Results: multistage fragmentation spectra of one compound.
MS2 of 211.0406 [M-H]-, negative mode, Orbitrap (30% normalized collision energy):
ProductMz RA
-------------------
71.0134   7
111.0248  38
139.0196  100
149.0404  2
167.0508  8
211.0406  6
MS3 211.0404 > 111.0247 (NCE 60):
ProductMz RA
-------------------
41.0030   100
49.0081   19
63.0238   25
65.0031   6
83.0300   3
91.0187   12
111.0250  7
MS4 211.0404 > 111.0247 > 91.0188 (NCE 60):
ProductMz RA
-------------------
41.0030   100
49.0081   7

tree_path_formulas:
C10H8FO4- -(C4H4O3)-> C6H4FO- -(FH)-> C6H3O-
Question: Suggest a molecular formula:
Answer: C10H9FO4
Question: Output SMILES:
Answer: O=C(O)C1CC(O)c2cc(F)ccc2O1
